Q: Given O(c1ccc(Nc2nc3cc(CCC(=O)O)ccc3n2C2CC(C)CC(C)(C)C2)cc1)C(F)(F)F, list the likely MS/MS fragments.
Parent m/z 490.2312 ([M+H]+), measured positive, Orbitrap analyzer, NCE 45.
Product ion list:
366.1061[100] "C17H15F3N3O3+"
306.0855[8] "C15H11F3N3O+"
84.0804[9]
83.0851[18] "C6H11+"
69.0695[69] "C5H9+"
57.0696[9] "C4H9+"
55.0540[6] "C4H7+"
